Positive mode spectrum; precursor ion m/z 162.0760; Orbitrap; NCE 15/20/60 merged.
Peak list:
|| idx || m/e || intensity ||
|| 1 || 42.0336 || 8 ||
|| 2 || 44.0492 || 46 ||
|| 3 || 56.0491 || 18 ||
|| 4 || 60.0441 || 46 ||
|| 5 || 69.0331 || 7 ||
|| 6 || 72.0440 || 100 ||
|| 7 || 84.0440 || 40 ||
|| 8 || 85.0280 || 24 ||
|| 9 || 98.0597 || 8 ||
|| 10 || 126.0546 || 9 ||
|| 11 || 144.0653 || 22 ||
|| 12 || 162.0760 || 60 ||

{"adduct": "[M+H-H2O]+", "precursor_ion": "C6H12NO4+", "fragments": "72.0440 C3H6NO+, 60.0441 C2H6NO+, 44.0492 C2H6N+", "formula": "C6H13NO5", "class": "Organic oxygen compounds / Organooxygen compounds", "groups": "aldehyde; alcohol; primary amine", "smiles": "O=CC(O)C(N)C(O)C(O)CO", "name": "Kanosamine"}
